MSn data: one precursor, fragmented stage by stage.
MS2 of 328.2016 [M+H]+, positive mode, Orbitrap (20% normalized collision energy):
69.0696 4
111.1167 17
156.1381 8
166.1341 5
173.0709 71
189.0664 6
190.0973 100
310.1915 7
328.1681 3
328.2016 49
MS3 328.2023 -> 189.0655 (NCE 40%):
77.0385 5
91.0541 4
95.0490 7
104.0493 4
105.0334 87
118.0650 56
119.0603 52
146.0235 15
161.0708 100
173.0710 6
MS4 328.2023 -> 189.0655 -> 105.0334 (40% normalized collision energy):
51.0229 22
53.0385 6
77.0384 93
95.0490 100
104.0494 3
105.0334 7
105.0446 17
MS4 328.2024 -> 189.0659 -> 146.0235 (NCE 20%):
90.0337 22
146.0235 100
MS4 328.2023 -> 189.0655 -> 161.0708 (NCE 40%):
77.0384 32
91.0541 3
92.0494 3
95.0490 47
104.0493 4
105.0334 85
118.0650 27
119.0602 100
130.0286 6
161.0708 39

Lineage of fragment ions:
C19H26N3O2+ -(C9H17N)-> C10H9N2O2+ -(C2H5N)-> C8H4NO2+
C19H26N3O2+ -(C9H17N)-> C10H9N2O2+ -(CO)-> C9H9N2O+
1. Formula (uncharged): C19H25N3O2
2. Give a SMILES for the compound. CC1(C)CCC(C(=O)NCCc2nnc(-c3ccccc3)o2)CC1
